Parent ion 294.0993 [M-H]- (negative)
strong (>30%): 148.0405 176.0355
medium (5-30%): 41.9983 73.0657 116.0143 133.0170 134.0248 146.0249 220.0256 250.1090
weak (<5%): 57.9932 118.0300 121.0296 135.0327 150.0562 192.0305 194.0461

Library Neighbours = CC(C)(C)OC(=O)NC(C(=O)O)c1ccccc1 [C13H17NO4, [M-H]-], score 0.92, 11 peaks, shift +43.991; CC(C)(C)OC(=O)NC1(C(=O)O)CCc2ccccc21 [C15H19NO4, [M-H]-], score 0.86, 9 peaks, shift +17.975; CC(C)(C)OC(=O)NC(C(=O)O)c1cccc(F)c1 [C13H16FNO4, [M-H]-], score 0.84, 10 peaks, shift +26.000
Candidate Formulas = C15H21NOS2 (+0.4 ppm), C11H18FNO7 (-0.5 ppm), C14H17NO6 (+3.4 ppm), C12H22FNO2S2 (-3.5 ppm), C12H19F2NO3S (+4.1 ppm); 15 CHNOPSFCl formulas within 5 ppm
Formula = C14H17NO6
Fragments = 250.1090 C13H16NO4-; 220.0256 C10H6NO5-; 176.0355 C9H6NO3-; 148.0405 C8H6NO2-; 134.0248 C7H4NO2-; 116.0143 C7H2NO-; 73.0657 C4H9O-; 41.9983 CNO-
Rdbe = 7
Smiles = CC(C)(C)OC(=O)NC(C(=O)O)c1ccc2c(c1)OCO2
Instrument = Orbitrap ID-X
Collision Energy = NCE 20
